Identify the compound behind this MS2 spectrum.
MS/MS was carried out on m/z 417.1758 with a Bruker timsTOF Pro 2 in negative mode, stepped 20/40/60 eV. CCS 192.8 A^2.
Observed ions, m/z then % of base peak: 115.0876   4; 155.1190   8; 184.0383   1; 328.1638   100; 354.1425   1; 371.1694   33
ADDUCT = [M+HCOO]-
FORMULA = C17H23F3N4O2
SMILES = CCCC(NC(N)=O)C(=O)NC1CCN(c2ccccc2C(F)(F)F)C1
